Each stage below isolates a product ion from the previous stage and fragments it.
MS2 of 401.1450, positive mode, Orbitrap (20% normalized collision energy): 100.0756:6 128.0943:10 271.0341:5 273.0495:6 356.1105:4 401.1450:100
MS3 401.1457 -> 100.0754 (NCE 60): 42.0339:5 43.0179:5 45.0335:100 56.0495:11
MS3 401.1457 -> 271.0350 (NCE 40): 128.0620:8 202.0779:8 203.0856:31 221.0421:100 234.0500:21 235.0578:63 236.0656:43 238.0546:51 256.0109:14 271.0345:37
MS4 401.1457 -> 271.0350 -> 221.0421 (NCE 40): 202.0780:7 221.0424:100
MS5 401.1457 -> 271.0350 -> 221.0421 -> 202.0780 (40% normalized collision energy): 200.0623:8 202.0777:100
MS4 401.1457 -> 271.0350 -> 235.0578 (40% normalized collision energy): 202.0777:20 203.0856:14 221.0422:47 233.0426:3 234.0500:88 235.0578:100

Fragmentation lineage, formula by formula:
C22H26ClN2OS+ -(C17H16ClNS)-> C5H10NO+
C22H26ClN2OS+ -(C6H14N2O)-> C16H12ClS+ -(CH3Cl)-> C15H9S+
C22H26ClN2OS+ -(C6H14N2O)-> C16H12ClS+ -(ClH)-> C16H11S+
adduct: [M+H]+
formula: C22H25ClN2OS
smiles: C(CCN1CCN(CCO)CC1)=C1c2ccccc2Sc2ccc(Cl)cc21
name: Zuclopenthixol
